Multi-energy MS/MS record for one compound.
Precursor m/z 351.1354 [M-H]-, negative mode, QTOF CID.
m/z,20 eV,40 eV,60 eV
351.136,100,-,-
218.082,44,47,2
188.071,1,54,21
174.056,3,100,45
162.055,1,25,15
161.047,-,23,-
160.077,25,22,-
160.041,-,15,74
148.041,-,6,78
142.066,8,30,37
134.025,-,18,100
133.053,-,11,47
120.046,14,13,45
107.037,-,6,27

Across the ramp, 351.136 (C20H19N2O4-) is the base peak at the low end and 134.025 (C7H4NO2-) at the high end.
FRAGMENTS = 218.082 C12H12NO3-; 188.071 C11H10NO2-; 174.056 C10H8NO2-; 162.055 C9H8NO2-; 161.047 C9H7NO2-; 160.077 C10H10NO-; 160.041 C9H6NO2-; 148.041 C8H6NO2-
FORMULA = C20H20N2O4
SMILES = c1ccc(C(=O)N2CCC2C(=O)Nc2ccc3c(c2)OCCCO3)cc1
